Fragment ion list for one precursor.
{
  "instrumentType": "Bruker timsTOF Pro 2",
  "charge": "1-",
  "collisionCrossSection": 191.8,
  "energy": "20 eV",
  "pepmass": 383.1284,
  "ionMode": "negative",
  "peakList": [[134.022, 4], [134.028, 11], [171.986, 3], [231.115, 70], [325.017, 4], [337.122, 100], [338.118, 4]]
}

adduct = [M+HCOO]-
formula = C16H22N2O4S
smiles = CS(=O)(=O)CCN1CCN(C(=O)C2COc3ccccc32)CC1
name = 1-(2,3-dihydro-1-benzofuran-3-carbonyl)-4-(2-methanesulfonylethyl)piperazine
